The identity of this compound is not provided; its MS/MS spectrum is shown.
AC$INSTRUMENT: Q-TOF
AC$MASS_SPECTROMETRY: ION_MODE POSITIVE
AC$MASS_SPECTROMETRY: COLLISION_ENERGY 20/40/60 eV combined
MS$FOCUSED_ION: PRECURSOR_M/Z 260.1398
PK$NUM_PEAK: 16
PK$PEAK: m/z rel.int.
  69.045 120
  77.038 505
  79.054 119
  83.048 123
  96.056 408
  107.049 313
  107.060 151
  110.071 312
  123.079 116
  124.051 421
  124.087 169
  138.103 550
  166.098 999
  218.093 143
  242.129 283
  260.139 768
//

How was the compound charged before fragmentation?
[M+H]+
Monoisotopic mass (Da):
259.1321
Which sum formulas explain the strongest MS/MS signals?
242.129 C14H16N3O+, 166.098 C8H12N3O+, 138.103 C7H12N3+, 124.051 C5H6N3O+, 110.071 C5H8N3+, 107.049 C7H7O+, 96.056 C4H6N3+, 77.038 C6H5+
Annotation, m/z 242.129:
C14H16N3O+
Any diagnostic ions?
77.038 = phenyl
Assigned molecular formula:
C14H17N3O2
Moieties:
amide, benzene ring, pyrazole
Give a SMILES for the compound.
CC(C)c1c[nH]nc1NC(=O)COc1ccccc1
Best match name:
2-phenoxy-N-[4-(propan-2-yl)-1H-pyrazol-3-yl]acetamide
